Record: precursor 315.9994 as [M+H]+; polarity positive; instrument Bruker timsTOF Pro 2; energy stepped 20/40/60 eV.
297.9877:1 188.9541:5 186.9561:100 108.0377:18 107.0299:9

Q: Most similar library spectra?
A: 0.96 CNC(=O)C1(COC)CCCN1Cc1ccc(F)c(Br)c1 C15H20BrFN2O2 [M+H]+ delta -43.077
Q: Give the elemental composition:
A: C12H11BrFNO3
Q: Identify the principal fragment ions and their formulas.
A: 186.9561 C7H5BrF+; 108.0377 C7H5F+; 107.0299 C7H4F+
Q: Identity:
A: 1-{[(2-bromo-4-fluorophenyl)methyl]carbamoyl}cyclopropane-1-carboxylic acid
Q: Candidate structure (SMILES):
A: O=C(O)C1(C(=O)NCc2ccc(F)cc2Br)CC1
